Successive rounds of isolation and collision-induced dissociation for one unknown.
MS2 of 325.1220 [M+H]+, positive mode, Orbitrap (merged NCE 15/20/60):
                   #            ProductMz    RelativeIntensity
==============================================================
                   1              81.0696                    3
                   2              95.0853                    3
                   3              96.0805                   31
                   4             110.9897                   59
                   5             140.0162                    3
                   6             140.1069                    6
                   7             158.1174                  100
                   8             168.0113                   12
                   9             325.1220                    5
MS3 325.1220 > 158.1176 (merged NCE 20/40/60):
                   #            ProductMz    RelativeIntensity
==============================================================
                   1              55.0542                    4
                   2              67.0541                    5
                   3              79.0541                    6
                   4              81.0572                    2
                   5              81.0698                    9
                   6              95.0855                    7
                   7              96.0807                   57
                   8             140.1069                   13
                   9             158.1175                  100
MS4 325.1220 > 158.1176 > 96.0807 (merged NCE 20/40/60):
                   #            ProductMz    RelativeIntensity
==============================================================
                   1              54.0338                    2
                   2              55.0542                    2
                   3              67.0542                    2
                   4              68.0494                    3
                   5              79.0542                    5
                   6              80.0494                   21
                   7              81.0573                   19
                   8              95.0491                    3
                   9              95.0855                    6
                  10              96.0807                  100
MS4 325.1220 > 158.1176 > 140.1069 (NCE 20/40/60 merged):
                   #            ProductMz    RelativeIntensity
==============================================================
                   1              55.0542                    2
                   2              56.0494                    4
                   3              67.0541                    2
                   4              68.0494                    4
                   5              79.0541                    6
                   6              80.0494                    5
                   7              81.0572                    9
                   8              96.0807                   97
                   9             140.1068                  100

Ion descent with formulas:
C15H21N2O4S+ -(C7H5NO2S)-> C8H16NO2+ -(C2H6O2)-> C6H10N+
C15H21N2O4S+ -(C7H5NO2S)-> C8H16NO2+ -(H2O)-> C8H14NO+
formula	C15H20N2O4S
smiles	C1CCN(C(=O)CNC(=O)c2cccs2)CC1CCC(=O)O
